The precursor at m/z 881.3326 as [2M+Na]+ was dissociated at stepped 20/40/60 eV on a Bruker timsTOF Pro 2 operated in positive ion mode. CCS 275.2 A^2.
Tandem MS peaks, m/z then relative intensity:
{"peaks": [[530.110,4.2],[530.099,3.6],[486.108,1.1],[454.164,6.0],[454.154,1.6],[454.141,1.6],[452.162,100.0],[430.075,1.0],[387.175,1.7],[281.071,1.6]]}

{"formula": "C22H27N3O4S"}
